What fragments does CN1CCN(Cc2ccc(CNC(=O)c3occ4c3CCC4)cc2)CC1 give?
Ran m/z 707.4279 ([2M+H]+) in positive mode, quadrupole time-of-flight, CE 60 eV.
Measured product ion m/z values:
strong (>30%): 254.1183
medium (5-30%): 109.0646 135.0445 226.1234 354.2190
weak (<5%): 225.0926
